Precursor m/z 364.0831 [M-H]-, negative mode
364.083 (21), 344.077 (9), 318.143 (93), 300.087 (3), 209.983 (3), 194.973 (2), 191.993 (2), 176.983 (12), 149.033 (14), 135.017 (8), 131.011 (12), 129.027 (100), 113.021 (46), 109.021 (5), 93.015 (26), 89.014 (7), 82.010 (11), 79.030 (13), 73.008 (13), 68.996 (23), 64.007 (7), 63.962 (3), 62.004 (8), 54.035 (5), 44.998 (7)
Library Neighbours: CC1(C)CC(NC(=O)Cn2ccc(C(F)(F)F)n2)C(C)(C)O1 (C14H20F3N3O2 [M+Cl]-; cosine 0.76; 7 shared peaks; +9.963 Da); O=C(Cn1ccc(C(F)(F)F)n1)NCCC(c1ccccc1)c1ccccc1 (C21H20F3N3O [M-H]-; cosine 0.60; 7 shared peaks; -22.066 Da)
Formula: C15H18F3NO4S
Fragments: 176.983 C6H3F2O2S-; 113.021 C6H3F2-; 93.015 C6H2F-
Smiles: OC(=O)CC(C)C1CCCN(S(=O)(=O)c2ccc(F)c(F)c2F)C1
Instrument: Orbitrap ID-X, MSn scans merged into one pseudo-MS2
Collision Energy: stepped or merged NCE 20/30/40/60
